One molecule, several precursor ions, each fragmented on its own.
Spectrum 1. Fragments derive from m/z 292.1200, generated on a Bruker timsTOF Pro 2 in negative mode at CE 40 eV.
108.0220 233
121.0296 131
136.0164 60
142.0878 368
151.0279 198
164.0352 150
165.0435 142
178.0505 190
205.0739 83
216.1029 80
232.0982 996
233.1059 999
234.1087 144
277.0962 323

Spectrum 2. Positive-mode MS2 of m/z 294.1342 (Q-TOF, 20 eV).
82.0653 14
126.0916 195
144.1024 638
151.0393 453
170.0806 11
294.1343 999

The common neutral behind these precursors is 293.1273 from 292.1200 as [M-H]-; 293.1269 from 294.1342 as [M+H]+.
1. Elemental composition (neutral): C15H19NO5
2. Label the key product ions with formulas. from the [M-H]- precursor, 277.0962 C14H15NO5-; 233.1059 C13H15NO3-; 232.0982 C13H14NO3-; 142.0878 C7H12NO2-; 108.0220 C6H4O2-
3. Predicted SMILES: O=C(c1cc(OC)ccc1O)N1CCC(CC(=O)O)CC1
